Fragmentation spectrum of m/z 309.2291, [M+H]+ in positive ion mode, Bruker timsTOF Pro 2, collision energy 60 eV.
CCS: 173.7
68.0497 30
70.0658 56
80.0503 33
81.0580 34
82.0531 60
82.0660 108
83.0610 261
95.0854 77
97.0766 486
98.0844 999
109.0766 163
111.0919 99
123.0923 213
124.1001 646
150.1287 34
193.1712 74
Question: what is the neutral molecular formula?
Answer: C16H28N4O2
Question: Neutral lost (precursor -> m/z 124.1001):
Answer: C9H17N2O2
Question: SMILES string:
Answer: C1CCC(C(CN2CCN(C)C(c3nc(C)no3)C2)OC)C1
Question: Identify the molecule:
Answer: 4-(2-cyclopentyl-2-methoxyethyl)-1-methyl-2-(3-methyl-1,2,4-oxadiazol-5-yl)piperazine
